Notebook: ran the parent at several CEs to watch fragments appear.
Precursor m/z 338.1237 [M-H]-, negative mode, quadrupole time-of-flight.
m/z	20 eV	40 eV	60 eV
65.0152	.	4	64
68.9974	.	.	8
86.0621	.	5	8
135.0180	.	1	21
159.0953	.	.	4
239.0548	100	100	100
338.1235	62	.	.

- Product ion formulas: 239.0548 C10H6F3N4-
- Formula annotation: C15H16F3N5O
- Best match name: N,N-dimethyl-3-{[2-(pyridin-3-yl)-6-(trifluoromethyl)pyrimidin-4-yl]amino}propanamide
- Annotated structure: CN(C)C(=O)CCNc1cc(C(F)(F)F)nc(-c2cccnc2)n1
